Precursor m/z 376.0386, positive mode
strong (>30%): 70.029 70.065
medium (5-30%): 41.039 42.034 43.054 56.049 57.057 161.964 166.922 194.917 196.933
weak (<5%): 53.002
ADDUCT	[M+H]+
FORMULA	C15H16Cl3N3O2
SMILES	N(CCC)(CCOc1c(Cl)cc(Cl)cc1Cl)C(=O)n1ccnc1
NAME	Prochloraz
INSTRUMENT	Orbitrap ID-X
COLLISION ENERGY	60% (normalized)
